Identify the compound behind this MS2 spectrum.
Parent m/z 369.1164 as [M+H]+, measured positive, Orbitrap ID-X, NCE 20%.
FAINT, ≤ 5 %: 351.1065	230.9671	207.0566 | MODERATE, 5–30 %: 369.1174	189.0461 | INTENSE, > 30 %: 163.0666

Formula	C19H14F2N4O2
Groups	amide, benzene ring, pyrazole, aryl fluoride
Smiles	C=CC(=O)Nc1cc(NC(=O)c2cnn(-c3ccccc3F)c2)ccc1F
